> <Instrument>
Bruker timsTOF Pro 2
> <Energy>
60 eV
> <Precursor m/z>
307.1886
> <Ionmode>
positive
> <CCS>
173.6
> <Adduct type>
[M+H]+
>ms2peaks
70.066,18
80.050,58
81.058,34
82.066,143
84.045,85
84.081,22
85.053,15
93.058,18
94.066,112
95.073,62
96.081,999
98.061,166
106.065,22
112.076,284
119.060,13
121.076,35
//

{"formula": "C14H22N6O2", "smiles": "CC(C)(C)c1nc(CN2CCC(O)(Cn3ccnn3)C2)no1", "name": "1-[(5-tert-butyl-1,2,4-oxadiazol-3-yl)methyl]-3-[(1H-1,2,3-triazol-1-yl)methyl]pyrrolidin-3-ol"}
